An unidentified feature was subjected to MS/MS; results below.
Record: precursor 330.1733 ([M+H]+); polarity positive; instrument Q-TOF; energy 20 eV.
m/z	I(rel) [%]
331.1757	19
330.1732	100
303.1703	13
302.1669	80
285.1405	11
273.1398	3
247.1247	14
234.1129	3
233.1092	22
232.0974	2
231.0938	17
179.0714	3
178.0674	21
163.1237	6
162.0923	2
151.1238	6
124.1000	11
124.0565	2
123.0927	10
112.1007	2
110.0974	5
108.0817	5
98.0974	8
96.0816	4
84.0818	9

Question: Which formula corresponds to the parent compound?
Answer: C17H20FN5O
Question: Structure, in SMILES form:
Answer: O=C1C(n2cc(CN3CCCC3)nn2)CCN1c1ccccc1F
Question: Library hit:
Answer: 1-(2-fluorophenyl)-3-{4-[(pyrrolidin-1-yl)methyl]-1H-1,2,3-triazol-1-yl}pyrrolidin-2-one
